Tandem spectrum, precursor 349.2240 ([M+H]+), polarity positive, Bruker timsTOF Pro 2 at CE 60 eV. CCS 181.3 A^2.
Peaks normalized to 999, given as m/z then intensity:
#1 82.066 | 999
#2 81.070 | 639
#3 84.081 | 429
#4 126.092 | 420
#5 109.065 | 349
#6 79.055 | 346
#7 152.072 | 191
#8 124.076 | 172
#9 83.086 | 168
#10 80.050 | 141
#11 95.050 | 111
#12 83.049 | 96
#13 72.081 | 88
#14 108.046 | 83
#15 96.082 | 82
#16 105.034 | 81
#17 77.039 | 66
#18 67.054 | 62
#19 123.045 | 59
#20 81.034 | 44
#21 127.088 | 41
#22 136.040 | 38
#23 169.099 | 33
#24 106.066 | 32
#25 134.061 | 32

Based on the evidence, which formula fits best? C18H28N4O3
Molecular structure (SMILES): C1CCN(C(CNC(=O)N2CCC(CC(N)=O)CC2)c2ccco2)C1
